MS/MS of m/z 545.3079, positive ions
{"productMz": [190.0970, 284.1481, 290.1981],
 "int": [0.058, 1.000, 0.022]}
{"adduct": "[2M+Na]+", "formula": "C13H19N5O", "fragments": "284.1481 C13H19N5NaO+", "groups": "amide, pyrazole", "smiles": "CC(C)n1ccc(C(=O)N(C)Cc2cnn(C)c2)n1", "instrument": "Bruker timsTOF Pro 2", "collision_energy": "60 eV", "ccs": "235.8"}
